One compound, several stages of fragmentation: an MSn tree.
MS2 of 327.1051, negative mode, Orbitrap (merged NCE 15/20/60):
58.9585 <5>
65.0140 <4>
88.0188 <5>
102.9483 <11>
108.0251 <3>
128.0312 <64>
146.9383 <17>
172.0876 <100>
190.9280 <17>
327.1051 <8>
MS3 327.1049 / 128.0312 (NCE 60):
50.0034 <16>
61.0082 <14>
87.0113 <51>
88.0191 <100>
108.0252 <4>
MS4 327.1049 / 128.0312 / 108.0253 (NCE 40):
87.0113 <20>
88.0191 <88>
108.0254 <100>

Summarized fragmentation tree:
C17H13F2N4O-, minus C11H9N3O gives C6H4F2N-, minus FH gives C6H3FN-
adduct	[M-H]-
formula	C17H14F2N4O
smiles	Cc1cc(NC(=O)Nc2ccc(F)c(F)c2)n(-c2ccccc2)n1
